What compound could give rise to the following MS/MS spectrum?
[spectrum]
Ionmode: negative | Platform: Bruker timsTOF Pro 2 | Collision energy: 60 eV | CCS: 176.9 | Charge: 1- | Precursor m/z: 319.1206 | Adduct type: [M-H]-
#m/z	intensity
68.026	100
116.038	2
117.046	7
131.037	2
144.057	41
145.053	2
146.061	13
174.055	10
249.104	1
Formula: C18H16N4O2
Rdbe: 13
Smiles: O=C(c1ccc(-n2cnnc2)cc1)N1CCCc2cccc(O)c21
Name: 1-[4-(4H-1,2,4-triazol-4-yl)benzoyl]-1,2,3,4-tetrahydroquinolin-8-ol
